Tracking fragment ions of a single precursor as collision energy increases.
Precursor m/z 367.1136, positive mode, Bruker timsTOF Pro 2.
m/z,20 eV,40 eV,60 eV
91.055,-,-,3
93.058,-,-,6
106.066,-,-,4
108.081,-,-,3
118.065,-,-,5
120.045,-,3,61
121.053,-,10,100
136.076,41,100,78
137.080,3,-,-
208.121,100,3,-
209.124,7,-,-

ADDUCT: [M+H]+
FRAGMENTS: 121.053 C7H7NO+, 120.045 C7H6NO+
FORMULA: C17H19FN2O4S
SMILES: CCNC(=O)CN(c1ccccc1OC)S(=O)(=O)c1ccc(F)cc1
